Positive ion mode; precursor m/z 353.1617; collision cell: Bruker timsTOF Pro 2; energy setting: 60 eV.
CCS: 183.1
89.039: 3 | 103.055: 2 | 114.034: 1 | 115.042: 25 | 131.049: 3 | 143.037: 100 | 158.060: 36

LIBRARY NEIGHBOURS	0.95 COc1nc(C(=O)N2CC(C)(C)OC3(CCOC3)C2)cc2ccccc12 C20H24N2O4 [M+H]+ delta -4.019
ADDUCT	[M+H]+
FORMULA	C19H20N4O3
FRAGMENTS	158.060 C10H8NO+; 115.042 C8H5N+
SMILES	COc1nc(C(=O)N2CCC(c3nc(C)no3)CC2)cc2ccccc12
